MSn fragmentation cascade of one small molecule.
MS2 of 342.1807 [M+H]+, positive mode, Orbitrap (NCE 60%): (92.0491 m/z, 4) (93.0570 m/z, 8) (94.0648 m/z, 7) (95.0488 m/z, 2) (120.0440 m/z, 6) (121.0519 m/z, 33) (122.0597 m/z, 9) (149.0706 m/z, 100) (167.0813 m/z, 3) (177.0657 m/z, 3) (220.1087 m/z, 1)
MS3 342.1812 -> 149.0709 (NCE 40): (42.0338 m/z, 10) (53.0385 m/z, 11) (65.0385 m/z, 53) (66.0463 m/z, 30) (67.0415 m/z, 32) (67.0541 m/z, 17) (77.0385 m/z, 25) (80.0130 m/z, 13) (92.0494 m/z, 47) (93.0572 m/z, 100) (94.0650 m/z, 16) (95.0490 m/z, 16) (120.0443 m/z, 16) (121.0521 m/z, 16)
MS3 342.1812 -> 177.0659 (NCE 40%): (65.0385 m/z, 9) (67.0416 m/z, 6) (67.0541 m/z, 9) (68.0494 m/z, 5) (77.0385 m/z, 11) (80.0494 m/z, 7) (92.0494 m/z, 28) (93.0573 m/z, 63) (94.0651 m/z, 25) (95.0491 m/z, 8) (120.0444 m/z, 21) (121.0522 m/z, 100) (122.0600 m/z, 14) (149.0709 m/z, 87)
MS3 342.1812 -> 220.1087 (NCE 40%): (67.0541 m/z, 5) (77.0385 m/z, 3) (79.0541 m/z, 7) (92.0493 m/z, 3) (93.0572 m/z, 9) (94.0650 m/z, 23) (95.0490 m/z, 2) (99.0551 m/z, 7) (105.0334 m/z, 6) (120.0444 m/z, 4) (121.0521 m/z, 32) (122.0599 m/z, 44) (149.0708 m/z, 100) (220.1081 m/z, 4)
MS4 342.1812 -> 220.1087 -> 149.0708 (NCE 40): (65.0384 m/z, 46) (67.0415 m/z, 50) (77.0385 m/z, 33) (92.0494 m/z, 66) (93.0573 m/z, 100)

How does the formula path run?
C19H24N3O3+ -(C11H15NO2)-> C8H9N2O+
C19H24N3O3+ -(C10H15NO)-> C9H9N2O2+
C19H24N3O3+ -(C8H10O)-> C11H14N3O2+ -(C3H5NO)-> C8H9N2O+
Q: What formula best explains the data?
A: C19H23N3O3
Q: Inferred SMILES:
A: O=C(Cn1nc(C2CC2)ccc1=O)NCCOc1cc(C)cc(C)c1
